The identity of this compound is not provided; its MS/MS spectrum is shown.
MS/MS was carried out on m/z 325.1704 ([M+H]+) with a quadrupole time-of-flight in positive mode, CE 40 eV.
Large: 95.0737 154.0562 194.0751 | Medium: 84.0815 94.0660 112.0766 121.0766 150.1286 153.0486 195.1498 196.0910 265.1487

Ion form [M+H]+; neutral M computed as 325.1704 - 1.0073 = 324.1631.
Accurate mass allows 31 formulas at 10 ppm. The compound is C15H24N4O2S (+3.5 ppm, 6 rings plus double bonds).
The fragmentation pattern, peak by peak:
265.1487 C13H21N4S+, loss of C2H4O2
195.1498 C11H19N2O+, loss of C4H6N2OS
194.0751 C9H12N3S+, loss of C6H13NO2
154.0562 C7H10N2S+, loss of C8H15N2O2
153.0486 C7H9N2S+, loss of C8H16N2O2
95.0737 C6H9N+, loss of C9H16N3O2S
94.0660 C6H8N+, loss of C9H17N3O2S
Our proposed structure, C1CCCC(=O)N1CC1CCN(c2nc(COC)ns2)CC1, matches the formula C15H24N4O2S.
